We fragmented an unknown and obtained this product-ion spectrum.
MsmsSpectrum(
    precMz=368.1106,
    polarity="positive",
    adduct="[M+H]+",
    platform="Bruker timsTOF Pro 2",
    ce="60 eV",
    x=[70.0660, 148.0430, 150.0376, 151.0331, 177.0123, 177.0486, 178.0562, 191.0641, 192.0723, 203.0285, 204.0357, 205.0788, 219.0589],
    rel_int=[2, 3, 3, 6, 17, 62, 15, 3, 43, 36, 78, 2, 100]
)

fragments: 219.0589 C11H11N2OS+, 204.0357 C10H8N2OS+, 203.0285 C10H7N2OS+, 192.0723 C10H12N2S+, 177.0486 C9H9N2S+
formula: C16H21N3O3S2
rdbe: 8
groups: amide; sulfonamide; benzene ring; pyrrolidine; thiazole
smiles: CC(C)c1nc2ccc(NC(=O)C3CCCN3S(C)(=O)=O)cc2s1
